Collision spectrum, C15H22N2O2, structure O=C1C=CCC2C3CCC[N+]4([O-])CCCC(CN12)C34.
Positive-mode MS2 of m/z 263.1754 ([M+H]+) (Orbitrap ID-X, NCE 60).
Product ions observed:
96.0807;0.28(C6H10N+) 98.0964;0.26(C6H12N+) 136.1121;0.66(C9H14N+) 138.1277;0.28(C9H16N+) 150.1277;0.53(C10H16N+) 177.1387;0.27(C11H17N2+) 203.1180;0.41(C12H15N2O+) 245.1650;1.00(C15H21N2O+)
